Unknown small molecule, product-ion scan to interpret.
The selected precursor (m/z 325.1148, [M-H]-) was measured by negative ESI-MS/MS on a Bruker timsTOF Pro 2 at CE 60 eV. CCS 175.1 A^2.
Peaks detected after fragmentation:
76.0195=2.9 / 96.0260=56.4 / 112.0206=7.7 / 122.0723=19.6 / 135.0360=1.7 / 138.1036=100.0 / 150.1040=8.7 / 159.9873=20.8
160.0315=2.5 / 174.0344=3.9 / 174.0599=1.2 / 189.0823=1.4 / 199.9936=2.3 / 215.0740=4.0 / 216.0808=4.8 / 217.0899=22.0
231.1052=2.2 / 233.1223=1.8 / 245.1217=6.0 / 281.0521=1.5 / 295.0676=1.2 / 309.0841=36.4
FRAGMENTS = 309.0841 C13H14FN4O2S-, 216.0808 C8H14N3O2S-, 174.0344 C5H8N3O2S-, 159.9873 C5H3FNO2S-, 150.1040 C8H12N3-, 138.1036 C7H12N3-, 96.0260 C5H3FN-
FORMULA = C14H19FN4O2S
NAME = N-(3-tert-butyl-1-ethyl-1H-pyrazol-5-yl)-5-fluoropyridine-3-sulfonamide
SMILES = CCn1nc(C(C)(C)C)cc1NS(=O)(=O)c1cncc(F)c1
